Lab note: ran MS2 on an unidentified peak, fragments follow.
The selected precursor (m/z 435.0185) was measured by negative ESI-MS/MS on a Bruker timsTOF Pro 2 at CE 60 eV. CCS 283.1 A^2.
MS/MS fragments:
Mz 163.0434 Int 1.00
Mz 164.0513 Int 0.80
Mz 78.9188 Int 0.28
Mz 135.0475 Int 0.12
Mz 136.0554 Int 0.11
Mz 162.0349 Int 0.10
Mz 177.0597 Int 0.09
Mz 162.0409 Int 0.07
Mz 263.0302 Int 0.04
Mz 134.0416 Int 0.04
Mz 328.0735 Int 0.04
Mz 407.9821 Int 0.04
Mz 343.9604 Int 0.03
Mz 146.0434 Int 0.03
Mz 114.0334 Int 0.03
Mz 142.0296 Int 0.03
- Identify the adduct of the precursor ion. [M-H]-
- Formula, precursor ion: C19H17BrFN2O2S-
- Exercise: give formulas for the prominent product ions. 164.0513 C9H7FNO-; 163.0434 C9H6FNO-; 78.9188 Br-
- Peak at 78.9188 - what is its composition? Br-
- MolecularFormula: C19H18BrFN2O2S
- Give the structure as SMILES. C1CCC1(CNC(=O)c1cc2c(cc1F)NC(=O)CC2)c1ccc(Br)s1
